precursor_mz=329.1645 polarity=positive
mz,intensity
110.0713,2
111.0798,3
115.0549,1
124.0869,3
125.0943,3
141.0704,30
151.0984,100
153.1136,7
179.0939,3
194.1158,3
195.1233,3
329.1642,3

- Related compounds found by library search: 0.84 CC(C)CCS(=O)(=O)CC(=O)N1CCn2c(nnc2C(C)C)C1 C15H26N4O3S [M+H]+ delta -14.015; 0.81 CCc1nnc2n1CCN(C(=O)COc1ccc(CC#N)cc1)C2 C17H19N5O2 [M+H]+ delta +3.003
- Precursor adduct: [M+H]+
- Which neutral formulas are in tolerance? C14H24N4O3S (+1.0 ppm), C13H28O7S (+5.0 ppm), C11H26Cl2N6O (+8.3 ppm); 41 CHNOPSFCl formulas within 10 ppm
- Empirical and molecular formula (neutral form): C14H24N4O3S
- Give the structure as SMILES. CCc1nnc2n1CCN(C(=O)CS(=O)(=O)CCC(C)C)C2
- MS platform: Bruker timsTOF Pro 2
- CE: 40 eV
- Collision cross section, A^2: 176.7
